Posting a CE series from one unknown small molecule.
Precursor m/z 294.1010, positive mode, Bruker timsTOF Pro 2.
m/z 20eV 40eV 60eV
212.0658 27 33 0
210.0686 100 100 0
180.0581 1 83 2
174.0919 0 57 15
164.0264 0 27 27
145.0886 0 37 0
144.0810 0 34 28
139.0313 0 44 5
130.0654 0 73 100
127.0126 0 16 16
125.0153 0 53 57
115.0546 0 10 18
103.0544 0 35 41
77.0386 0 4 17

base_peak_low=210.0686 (C11H13ClNO+); base_peak_high=130.0654 (C9H8N+)
adduct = [M+H]+
fragments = 210.0686 C11H13ClNO+; 180.0581 C10H11ClN+; 174.0919 C11H12NO+; 164.0264 C9H7ClN+; 145.0886 C10H11N+; 144.0810 C10H10N+; 139.0313 C8H8Cl+; 130.0654 C9H8N+
formula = C14H16ClN3O2
smiles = Cc1nnc(CN2CCOC(c3ccc(Cl)cc3)C2)o1
